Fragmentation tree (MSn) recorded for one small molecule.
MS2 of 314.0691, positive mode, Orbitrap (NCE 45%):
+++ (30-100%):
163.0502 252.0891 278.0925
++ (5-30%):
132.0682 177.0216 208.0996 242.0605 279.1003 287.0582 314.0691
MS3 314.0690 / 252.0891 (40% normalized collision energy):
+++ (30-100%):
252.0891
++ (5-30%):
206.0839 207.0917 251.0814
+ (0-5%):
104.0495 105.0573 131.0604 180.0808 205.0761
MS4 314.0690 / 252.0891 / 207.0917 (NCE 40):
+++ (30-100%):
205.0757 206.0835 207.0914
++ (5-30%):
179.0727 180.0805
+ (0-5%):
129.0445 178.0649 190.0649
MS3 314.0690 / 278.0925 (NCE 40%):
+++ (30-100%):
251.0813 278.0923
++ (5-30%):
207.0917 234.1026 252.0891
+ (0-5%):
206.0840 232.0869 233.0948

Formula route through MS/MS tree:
C16H13ClN3O2+, minus ClH gives C16H12N3O2+
Ion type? [M+H]+. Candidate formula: C16H12ClN3O2. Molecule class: Organoheterocyclic compounds > Azoles > Pyrazoles. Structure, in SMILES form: Nc1c(-c2ccc(Cl)cc2)cnn1-c1ccc(C(=O)O)cc1.
